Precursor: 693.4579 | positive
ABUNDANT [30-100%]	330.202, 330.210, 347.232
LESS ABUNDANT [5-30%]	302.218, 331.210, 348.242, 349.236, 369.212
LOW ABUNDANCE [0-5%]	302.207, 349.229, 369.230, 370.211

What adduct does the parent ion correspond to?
[2M+H]+
Suggest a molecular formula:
C20H30N2O3
Calculated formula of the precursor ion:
C40H61N4O6+
Main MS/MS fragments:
347.232 C20H31N2O3+
Best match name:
1-[3-(3,4-dimethylphenoxy)propanamido]-4,4-dimethylcyclohexane-1-carboxamide
Enter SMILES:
Cc1cc(OCCC(=O)NC2(C(N)=O)CCC(C)(C)CC2)ccc1C
MS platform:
Bruker timsTOF Pro 2
Energy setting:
20 eV
CCS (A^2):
271.4
